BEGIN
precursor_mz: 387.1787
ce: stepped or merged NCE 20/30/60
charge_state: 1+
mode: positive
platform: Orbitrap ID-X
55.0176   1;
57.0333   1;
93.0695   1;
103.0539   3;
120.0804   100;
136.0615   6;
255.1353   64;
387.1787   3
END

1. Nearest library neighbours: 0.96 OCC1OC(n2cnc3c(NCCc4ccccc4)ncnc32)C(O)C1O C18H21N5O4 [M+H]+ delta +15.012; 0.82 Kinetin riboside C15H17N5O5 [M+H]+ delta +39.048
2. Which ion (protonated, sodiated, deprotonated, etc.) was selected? [M+H]+
3. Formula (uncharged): C18H22N6O4
4. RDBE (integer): 11
5. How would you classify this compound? Nucleosides, nucleotides, and analogues > Purine nucleosides
6. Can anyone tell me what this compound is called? APNEA
7. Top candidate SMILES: Nc1ccc(CCNc2ncnc3c2ncn3C2OC(CO)C(O)C2O)cc1
